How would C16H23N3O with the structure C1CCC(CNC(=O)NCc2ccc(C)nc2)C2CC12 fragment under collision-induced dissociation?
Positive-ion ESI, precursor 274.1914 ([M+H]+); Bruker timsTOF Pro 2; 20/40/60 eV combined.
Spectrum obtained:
<pre>
- 94.0657 ... 4%
- 106.0659 ... 15%
- 107.0737 ... 44%
- 123.0921 ... 4%
- 149.0717 ... 100%
- 274.1915 ... 59%
</pre>
